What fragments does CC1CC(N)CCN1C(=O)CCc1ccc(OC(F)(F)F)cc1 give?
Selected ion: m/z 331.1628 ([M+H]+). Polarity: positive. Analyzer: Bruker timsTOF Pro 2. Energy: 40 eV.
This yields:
30-100%:
98.097 [C6H12N+], 175.037 [C8H6F3O+], 189.052 [C9H8F3O+]
5-30%:
103.054 [C8H7+], 81.070 [C6H9+]
